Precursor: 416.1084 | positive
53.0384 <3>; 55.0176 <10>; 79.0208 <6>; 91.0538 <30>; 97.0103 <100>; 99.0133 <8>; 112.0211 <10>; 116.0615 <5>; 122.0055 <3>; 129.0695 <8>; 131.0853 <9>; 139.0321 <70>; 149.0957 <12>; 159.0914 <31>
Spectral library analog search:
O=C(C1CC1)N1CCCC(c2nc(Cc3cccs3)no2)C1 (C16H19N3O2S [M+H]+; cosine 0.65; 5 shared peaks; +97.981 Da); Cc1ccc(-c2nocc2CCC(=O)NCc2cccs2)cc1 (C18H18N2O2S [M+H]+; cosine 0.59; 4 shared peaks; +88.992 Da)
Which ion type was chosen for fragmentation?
[M+H]+
Which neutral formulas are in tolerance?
C12H22F4NO8P (-1.9 ppm), C20H21N3O3S2 (-3.2 ppm), C16H17N9OS2 (+3.3 ppm); 104 CHNOPSFCl formulas within 5 ppm
Provide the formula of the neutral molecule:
C20H21N3O3S2
Interpreted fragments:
139.0321 C6H7N2S+, 131.0853 C10H11+, 129.0695 C10H9+, 116.0615 C9H8+, 112.0211 C5H6NS+, 97.0103 C5H5S+, 91.0538 C7H7+, 53.0384 C4H5+
Which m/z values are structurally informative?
91.0538 = benzyl/tropylium
Substructures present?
sulfonamide; benzene ring; thiophene
Report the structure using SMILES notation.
O=S(=O)(c1ccc2c(c1)CCCC2)N1CC(c2nc(Cc3cccs3)no2)C1
MS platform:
Orbitrap ID-X
Collision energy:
NCE 60
